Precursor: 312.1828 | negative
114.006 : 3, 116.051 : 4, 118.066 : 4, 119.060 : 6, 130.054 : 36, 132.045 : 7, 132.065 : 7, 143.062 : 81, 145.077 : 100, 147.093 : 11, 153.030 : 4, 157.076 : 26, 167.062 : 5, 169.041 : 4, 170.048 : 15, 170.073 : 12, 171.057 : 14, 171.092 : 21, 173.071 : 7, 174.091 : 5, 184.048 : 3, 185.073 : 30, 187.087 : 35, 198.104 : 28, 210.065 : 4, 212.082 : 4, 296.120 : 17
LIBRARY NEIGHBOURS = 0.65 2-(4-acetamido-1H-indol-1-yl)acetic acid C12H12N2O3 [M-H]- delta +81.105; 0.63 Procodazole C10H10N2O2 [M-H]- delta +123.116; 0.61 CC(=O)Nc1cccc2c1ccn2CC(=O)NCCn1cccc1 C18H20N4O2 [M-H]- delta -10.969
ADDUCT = [M-H]-
FORMULA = C17H23N5O
FRAGMENTS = 145.077 C9H9N2-, 143.062 C9H7N2-, 130.054 C8H6N2-
SMILES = CC(=O)Nc1cccc2c1CCCN2Cc1cn(C(C)C)nn1
NAME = N-(1-{[1-(propan-2-yl)-1H-1,2,3-triazol-4-yl]methyl}-1,2,3,4-tetrahydroquinolin-5-yl)acetamide
INSTRUMENT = Bruker timsTOF Pro 2
COLLISION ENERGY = 60 eV
CCS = 172.8
